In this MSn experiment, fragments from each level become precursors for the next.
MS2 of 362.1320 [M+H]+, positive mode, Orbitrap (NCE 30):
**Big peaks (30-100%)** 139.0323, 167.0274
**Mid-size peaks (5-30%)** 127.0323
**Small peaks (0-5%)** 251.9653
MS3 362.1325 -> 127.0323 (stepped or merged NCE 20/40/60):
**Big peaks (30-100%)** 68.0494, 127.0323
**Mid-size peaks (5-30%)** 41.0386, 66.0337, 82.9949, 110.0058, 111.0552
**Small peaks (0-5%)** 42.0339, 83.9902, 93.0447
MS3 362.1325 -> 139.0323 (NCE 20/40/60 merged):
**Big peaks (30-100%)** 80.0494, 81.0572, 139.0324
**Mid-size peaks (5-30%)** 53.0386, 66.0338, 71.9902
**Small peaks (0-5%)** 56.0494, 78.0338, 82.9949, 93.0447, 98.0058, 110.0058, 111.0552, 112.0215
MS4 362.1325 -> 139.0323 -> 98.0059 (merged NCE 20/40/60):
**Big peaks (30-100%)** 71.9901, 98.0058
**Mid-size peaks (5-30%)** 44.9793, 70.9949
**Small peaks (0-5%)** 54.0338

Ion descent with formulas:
C21H20N3OS+ -(C16H13NO)-> C5H7N2S+
C21H20N3OS+ -(C15H13NO)-> C6H7N2S+ -(C2H3N)-> C4H4NS+
Identify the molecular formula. C21H19N3OS
Q: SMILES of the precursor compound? Cc1ccnc(SCC(=O)N2c3ccccc3CCc3ccccc32)n1
